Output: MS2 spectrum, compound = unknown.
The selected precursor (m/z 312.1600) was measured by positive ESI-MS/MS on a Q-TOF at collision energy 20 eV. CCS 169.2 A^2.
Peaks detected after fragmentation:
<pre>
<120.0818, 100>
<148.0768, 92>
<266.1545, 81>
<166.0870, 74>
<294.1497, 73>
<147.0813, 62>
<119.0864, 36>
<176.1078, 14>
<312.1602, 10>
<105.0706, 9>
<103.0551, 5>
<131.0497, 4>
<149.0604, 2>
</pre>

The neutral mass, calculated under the [M+H]+ assumption, is 312.1600 - 1.0073 = 311.1527 Da.
Within 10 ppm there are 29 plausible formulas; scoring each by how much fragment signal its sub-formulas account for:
C16H22FNO4 -1.8 ppm, 100%
C19H21NO3 +1.9 ppm, 100%
C13H22N5O2P +5.2 ppm, 100%
Tie-break: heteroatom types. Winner C19H21NO3 (+1.9 ppm, RDBE 10); runner-up C16H22FNO4 needs more element kinds.
MS2 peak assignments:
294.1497 C19H20NO2+, loss of water (H2O)
266.1545 C18H20NO+, loss of formic acid (or H2O + CO) (CH2O2)
166.0870 C9H12NO2+, loss of C10H10O
148.0768 C9H10NO+, loss of C10H12O2
147.0813 C10H11O+, loss of C9H11NO2
120.0818 C8H10N+, loss of C11H12O3
119.0864 C9H11+, loss of C10H11NO3
Fragment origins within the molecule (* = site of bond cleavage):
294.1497 *C(=O)C(CNC(=O)CCc1ccccc1C)c1ccccc1
266.1545 *C(CNC(=O)CCc1ccccc1C)c1ccccc1
166.0870 *NCC(C(=O)O)c1ccccc1
147.0813 *C(=O)CCc1ccccc1C
The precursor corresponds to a C19H21NO3 species with structure OC(=O)C(CNC(=O)CCc1ccccc1C)c1ccccc1.
